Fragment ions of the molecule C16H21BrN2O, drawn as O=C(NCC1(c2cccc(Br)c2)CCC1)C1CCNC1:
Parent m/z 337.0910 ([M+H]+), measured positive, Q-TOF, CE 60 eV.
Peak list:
168.9653/100 = C7H6Br+
144.0934/6 = C11H12+
143.0860/7 = C11H11+
129.0702/26 = C10H9+
128.0622/8 = C10H8+
116.0621/4
98.0605/16 = C5H8NO+
90.0463/22
89.0391/13
86.0603/9 = C4H8NO+
80.0496/2 = C5H6N+
70.0654/36 = C4H8N+
69.0338/11 = C4H5O+
68.0494/8 = C4H6N+
Collision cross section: 171.7
